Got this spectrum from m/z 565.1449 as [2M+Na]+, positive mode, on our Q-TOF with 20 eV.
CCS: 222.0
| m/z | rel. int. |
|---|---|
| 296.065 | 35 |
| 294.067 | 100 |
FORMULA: C13H15ClFNO2
